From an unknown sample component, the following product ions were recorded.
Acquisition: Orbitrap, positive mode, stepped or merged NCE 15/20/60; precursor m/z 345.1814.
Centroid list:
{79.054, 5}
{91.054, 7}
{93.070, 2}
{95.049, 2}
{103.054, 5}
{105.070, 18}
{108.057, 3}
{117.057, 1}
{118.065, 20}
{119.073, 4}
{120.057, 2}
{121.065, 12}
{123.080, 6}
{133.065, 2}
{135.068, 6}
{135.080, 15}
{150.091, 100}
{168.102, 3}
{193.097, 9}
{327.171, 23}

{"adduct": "[M+H]+", "formula": "C19H24N2O4", "smiles": "COc1cccc(C(O)CNC(=O)NC(C)c2cccc(OC)c2)c1"}
